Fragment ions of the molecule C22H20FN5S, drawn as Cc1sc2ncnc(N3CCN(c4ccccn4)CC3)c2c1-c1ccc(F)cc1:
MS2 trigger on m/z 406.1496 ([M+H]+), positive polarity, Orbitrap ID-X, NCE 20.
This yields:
406.1493:100[C22H21FN5S+] 286.0810:45[C15H13FN3S+] 147.0916:3[C9H11N2+] 121.0758:4[C7H9N2+]
